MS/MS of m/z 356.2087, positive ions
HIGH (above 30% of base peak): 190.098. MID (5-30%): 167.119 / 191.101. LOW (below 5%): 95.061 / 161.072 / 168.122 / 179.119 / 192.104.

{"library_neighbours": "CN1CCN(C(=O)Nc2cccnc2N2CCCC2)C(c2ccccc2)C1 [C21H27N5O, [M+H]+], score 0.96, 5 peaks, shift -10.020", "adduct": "[M+H]+", "candidate_formulas": "C19H25N5O2 (+1.7 ppm), C18H29NO6 (+5.5 ppm), C16H29N5O2S (-7.8 ppm), C12H30N5O5P (+8.4 ppm); 34 CHNOPSFCl formulas within 10 ppm", "formula": "C19H25N5O2", "fragments": "190.098 C10H12N3O+; 167.119 C9H15N2O+", "rdbe": "10", "groups": "lactam, pyridine, pyrazole", "smiles": "Cn1nccc1C1OCCCC1CNc1ccc(N2CCCC2=O)cn1", "instrument": "Bruker timsTOF Pro 2", "collision_energy": "40 eV", "ccs": "176.8"}
